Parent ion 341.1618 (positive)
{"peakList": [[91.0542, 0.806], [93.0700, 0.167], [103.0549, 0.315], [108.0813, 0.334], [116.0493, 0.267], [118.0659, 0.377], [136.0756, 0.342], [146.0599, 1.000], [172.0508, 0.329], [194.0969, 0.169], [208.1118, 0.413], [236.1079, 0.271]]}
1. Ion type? [M+H]+
2. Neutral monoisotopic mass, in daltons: 340.1535
3. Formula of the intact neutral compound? C18H20N4O3
4. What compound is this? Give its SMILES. COC(=O)C1CC12CCN(C(=O)c1nn[nH]c1-c1ccccc1)CC2
5. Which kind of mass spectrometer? Bruker timsTOF Pro 2
6. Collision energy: 40 eV
7. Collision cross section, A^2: 176.1
